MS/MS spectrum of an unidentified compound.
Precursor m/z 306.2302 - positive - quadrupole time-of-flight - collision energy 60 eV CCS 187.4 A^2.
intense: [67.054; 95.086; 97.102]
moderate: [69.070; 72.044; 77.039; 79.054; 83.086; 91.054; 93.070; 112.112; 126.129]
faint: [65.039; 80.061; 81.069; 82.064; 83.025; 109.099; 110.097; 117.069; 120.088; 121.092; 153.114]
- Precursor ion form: [M+H]+
- For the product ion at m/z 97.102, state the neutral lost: C9H15N5O
- Which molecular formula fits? C16H27N5O
- Elucidated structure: O=C(Cn1nnnc1C1CCCCC1)NCC1CCCCC1
